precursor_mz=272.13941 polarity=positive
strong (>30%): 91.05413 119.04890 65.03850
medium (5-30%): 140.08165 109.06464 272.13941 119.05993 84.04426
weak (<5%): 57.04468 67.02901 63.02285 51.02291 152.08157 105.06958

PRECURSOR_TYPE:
[M+H]+
Possible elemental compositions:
C15H17N3O2 (+0.2 ppm), C7H19ClFN7O (-0.9 ppm), C12H21ClF3N (+2.5 ppm), C7H21N5O4S (+2.6 ppm), C10H18ClN7 (+3.4 ppm); 9 CHNOPSFCl formulas within 5 ppm
What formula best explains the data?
C15H17N3O2
Report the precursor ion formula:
C15H18N3O2+
Which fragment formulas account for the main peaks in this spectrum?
140.08165 C6H10N3O+, 119.04890 C8H7O+, 91.05413 C7H7+
What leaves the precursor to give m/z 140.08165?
C9H8O
SMILES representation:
c1(C(=O)N2CCC(c3cc(O)[nH]n3)C2)ccc(C)cc1
MS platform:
Orbitrap ID-X, MSn scans merged into one pseudo-MS2
Energy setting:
NCE 20/30/40/60 merged
